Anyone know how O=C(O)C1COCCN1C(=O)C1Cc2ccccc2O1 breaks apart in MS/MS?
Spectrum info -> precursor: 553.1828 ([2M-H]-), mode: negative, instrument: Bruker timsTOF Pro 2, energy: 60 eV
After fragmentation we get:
93.0338,3 119.0501,42 145.0277,3 163.0397,100 169.0381,3 232.0974,8 258.0754,3 276.0888,3
